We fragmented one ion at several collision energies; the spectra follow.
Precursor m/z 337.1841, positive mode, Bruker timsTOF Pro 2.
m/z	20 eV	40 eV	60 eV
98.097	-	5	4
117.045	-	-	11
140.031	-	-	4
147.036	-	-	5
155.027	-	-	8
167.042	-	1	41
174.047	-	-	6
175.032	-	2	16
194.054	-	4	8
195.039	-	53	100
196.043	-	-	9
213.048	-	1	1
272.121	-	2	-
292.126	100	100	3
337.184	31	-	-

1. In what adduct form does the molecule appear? [M+H]+
2. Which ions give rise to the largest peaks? 292.126 C15H16F2N3O+, 175.032 C9H4FN2O+, 167.042 C8H5F2N2+, 117.045 C7H5N2+
3. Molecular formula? C17H22F2N4O
4. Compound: ({1-[2-(difluoromethyl)-1H-1,3-benzodiazole-4-carbonyl]piperidin-2-yl}methyl)dimethylamine
5. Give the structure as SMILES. CN(C)CC1CCCCN1C(=O)c1cccc2[nH]c(C(F)F)nc12
